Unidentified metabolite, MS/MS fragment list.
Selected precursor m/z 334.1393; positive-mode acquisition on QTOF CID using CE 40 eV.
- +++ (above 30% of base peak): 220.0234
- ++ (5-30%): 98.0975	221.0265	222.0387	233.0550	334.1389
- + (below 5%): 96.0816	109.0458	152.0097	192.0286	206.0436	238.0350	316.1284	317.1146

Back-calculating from [M+H]+, 334.1393 - 1.0073 yields a neutral mass of 333.1320 Da.
Of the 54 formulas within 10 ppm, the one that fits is C17H20FN3OS (+2.7 ppm, RDBE 9).
Proposed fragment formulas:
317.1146 C17H18FN2OS+, loss of ammonia (H3N)
316.1284 C17H19FN3S+, loss of water (H2O)
238.0350 C14H8NOS+, loss of C3H13FN2
233.0550 C12H10FN2S+, loss of C5H11NO
222.0387 C11H9FNOS+, loss of C6H12N2
220.0234 C11H7FNOS+, loss of C6H14N2
192.0286 C10H7FNS+, loss of C7H14N2O
109.0458 C7H6F+, loss of C10H15N3OS; fluorobenzyl
98.0975 C6H12N+, loss of C11H9FN2OS
Each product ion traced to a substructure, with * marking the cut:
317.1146 *CCCC(C*)CNC(=O)c1csc(Cc2ccc(F)cc2)n1
222.0387 *C(=O)c1csc(Cc2ccc(F)cc2)n1
220.0234 *C(=O)c1csc(Cc2ccc(F)cc2)n1
192.0286 *c1csc(Cc2ccc(F)cc2)n1
Record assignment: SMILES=O=C(NCC1CCCNC1)c1csc(Cc2ccc(F)cc2)n1; formula=C17H20FN3OS
